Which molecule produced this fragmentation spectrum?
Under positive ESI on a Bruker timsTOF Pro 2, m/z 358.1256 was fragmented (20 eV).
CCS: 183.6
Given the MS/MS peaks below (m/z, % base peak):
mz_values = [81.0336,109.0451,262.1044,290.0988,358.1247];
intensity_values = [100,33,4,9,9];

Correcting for [M+H]+, the parent compound comes out at 358.1256 - 1.0073 = 357.1183 Da.
formula_candidates=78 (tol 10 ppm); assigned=C20H17F2NO3; error=+1.9 ppm; rdbe=12
Interpretation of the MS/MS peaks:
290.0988 C16H14F2NO2+, loss of C4H4O
262.1044 C15H14F2NO+, loss of C5H4O2
109.0451 C7H6F+, loss of C13H12FNO3; fluorobenzyl
81.0336 C5H5O+, loss of C15H13F2NO2
We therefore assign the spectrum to O=C(COc1ccc(F)cc1)N(Cc1ccc(F)cc1)Cc1ccco1, a compound of formula C20H17F2NO3.
